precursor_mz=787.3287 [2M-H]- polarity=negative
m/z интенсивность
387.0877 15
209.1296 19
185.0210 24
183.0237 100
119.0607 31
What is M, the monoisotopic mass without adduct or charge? 394.1675
Determine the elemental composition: C18H26N4O4S
Which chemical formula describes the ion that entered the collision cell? C36H51N8O8S2-
Note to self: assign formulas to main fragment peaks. 209.1296 C11H17N2O2-, 183.0237 C7H7N2O2S-, 119.0607 C7H7N2-
Degrees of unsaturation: 8
Which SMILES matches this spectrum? CC1CCCN(C(=O)C2CC(=O)N(c3cccc(S(N)(=O)=O)c3)C2)C1CN
Instrument: Bruker timsTOF Pro 2
Energy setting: 60 eV
CCS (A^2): 272.0
